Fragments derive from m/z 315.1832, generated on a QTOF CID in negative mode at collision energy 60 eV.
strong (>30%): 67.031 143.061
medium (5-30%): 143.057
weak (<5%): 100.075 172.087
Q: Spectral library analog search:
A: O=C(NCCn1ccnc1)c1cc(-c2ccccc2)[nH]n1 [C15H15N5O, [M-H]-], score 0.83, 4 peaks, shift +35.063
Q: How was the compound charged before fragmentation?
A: [M-H]-
Q: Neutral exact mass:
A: 316.1899
Q: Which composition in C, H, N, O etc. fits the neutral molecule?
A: C17H24N4O2
Q: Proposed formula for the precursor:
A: C17H23N4O2-
Q: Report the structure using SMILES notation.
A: CCN(CC(C)(C)O)C(=O)NCc1cccc(-n2ccnc2)c1
